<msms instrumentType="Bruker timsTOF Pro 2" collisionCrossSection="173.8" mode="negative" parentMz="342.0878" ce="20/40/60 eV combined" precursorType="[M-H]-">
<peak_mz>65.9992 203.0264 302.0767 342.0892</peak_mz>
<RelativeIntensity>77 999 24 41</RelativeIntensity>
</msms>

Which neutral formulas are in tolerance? C13H23Cl2NO5 (-0.7 ppm), C15H13F4N3O2 (+2.0 ppm), C10H22N3O6PS (-4.7 ppm); 87 CHNOPSFCl formulas within 10 ppm. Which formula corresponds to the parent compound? C15H13F4N3O2. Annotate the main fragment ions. 203.0264 C10H4FN2O2-. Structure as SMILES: O=C(Cc1nc2cc(F)ccc2c(=O)[nH]1)N(CC(F)(F)F)C1CC1.
